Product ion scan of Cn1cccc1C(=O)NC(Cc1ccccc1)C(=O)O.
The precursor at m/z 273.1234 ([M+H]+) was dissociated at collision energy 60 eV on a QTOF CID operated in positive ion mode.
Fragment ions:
tall, over 30%: 108.0450, 80.0500. medium, 5 to 30%: 78.0343. short, up to 5%: 102.0467, 130.0402.
Ion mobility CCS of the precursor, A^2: 158.6
